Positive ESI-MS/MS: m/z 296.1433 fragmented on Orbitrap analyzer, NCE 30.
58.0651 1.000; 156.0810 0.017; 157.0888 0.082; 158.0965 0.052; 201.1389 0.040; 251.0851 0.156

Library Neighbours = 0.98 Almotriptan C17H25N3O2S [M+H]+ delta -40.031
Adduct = [M+H]+
Formula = C14H21N3O2S
Neutral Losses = C2H7N (dimethylamine or ethylamine) to 251.0851
Class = Tryptamines and derivatives
Smiles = c1(CS(=O)(=O)NC)ccc2[nH]cc(CCN(C)C)c2c1
Name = sumatriptan
